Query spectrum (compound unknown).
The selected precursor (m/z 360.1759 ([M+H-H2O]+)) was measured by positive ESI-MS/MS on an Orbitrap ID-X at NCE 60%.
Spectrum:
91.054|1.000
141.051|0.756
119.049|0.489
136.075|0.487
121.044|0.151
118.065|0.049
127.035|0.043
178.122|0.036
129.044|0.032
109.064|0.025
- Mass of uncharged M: 377.1803
- Interpreted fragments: 141.051 C8H7F2+; 119.049 C8H7O+; 91.054 C7H7+
- Loss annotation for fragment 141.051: C13H17NO2
- Anything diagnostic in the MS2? 91.054 = benzyl/tropylium
- what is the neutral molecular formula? C21H25F2NO3
- Which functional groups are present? amide; alcohol; benzene ring; aryl fluoride
- SMILES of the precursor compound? N(CC(O)c1ccc(OC(C)C)cc1)C(=O)CC(C)c1ccc(F)cc1F
